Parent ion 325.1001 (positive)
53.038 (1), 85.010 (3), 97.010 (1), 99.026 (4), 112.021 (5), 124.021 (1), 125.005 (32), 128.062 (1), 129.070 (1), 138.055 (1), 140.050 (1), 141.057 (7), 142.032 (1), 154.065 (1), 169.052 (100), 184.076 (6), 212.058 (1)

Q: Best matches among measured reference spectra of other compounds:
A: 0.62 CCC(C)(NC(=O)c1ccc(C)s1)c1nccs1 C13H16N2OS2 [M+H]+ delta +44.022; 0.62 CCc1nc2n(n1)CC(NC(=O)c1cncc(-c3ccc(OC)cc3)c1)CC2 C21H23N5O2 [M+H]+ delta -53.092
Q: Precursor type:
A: [M+H]+
Q: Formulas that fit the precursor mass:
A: C16H18FO4P (+0.5 ppm), C10H20N4O4S2 (+0.7 ppm), C18H16N2O2S (-1.3 ppm), C11H13FN8OS (+3.4 ppm); 36 CHNOPSFCl formulas within 5 ppm
Q: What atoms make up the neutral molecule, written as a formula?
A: C18H16N2O2S
Q: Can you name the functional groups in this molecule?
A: amide, methoxy, benzene ring, thiophene
Q: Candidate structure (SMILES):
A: c1csc(C(=O)NN=Cc2ccc(OC)c3ccccc23)c1C
Q: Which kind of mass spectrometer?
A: Orbitrap ID-X
Q: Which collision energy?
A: 60% (normalized)
